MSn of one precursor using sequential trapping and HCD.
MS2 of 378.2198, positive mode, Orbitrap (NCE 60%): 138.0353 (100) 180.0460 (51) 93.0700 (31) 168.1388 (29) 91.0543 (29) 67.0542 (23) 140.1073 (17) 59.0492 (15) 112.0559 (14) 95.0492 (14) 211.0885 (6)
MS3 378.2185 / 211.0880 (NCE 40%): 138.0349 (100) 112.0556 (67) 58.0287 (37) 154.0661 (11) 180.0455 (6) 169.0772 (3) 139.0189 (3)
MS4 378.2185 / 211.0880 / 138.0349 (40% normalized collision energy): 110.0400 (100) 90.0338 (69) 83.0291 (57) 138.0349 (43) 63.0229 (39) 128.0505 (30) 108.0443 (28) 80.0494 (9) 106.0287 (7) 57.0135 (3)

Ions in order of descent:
C20H29FN3O3+, minus C10H17NO gives C10H12FN2O2+, minus C3H7NO gives C7H5FNO+
{"adduct": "[M+H]+", "formula": "C20H28FN3O3", "smiles": "COCCN1C2CCC1CC(N(C)C(=O)c1ccc(NC(C)=O)c(F)c1)C2"}
